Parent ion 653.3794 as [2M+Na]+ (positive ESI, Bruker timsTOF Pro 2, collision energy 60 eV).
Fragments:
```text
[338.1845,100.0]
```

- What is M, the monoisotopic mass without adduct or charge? 315.1947
- Suggest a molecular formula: C18H25N3O2
- Annotated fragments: 338.1845 C18H25N3NaO2+
- Count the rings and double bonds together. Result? 8
